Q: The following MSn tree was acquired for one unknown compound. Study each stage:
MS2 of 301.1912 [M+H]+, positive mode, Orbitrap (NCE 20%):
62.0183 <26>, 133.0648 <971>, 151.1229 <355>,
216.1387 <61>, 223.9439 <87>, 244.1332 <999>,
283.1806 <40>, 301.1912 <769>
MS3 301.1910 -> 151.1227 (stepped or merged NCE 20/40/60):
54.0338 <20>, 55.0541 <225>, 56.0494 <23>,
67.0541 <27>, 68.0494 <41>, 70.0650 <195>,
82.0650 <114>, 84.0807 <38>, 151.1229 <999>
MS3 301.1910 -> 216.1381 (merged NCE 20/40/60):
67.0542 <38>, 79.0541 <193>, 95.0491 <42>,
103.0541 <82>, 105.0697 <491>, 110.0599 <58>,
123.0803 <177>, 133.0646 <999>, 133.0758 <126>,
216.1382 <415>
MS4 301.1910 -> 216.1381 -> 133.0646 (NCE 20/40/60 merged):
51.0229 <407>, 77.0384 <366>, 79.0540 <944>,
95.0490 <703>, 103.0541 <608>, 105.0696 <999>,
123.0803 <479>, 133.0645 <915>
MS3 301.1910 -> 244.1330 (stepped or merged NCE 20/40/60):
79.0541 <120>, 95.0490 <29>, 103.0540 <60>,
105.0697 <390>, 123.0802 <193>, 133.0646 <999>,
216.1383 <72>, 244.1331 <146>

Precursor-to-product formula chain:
C18H25N2O2+ -(C9H10O2)-> C9H15N2+
C18H25N2O2+ -(C4H7NO)-> C14H18NO+ -(C5H9N)-> C9H9O+
C18H25N2O2+ -(C3H7N)-> C15H18NO2+
1. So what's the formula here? C18H24N2O2
2. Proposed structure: Cc1cc(C)cc(C(=O)N2CCCC(C(=O)NC3CC3)C2)c1
3. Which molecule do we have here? N-cyclopropyl-1-(3,5-dimethylbenzoyl)piperidine-3-carboxamide
